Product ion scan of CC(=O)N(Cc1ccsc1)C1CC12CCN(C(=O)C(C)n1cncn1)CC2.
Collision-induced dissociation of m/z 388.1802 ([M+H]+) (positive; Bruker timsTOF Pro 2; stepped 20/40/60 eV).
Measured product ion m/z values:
mass:97.011, I:100, label:C5H5S+; mass:388.181, I:62, label:C19H26N5O2S+; mass:126.038, I:6, label:C6H8NS+; mass:108.081, I:5, label:C7H10N+; mass:346.170, I:4, label:C17H24N5OS+; mass:319.148, I:2, label:C17H23N2O2S+
CCS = 190.6
